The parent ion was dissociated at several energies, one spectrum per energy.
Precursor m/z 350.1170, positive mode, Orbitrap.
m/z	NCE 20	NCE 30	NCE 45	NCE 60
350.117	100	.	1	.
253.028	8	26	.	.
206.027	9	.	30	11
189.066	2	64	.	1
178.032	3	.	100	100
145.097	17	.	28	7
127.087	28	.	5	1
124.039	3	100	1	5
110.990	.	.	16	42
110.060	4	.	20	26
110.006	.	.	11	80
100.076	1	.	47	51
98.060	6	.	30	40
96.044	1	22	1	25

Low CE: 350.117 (C16H20N3O4S+) most intense. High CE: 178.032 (C9H8NOS+) most intense.
adduct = [M+H]+
formula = C16H19N3O4S
smiles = Cc1oc(-c2cccs2)nc1CC(=O)N1CCC(O)(C(N)=O)CC1
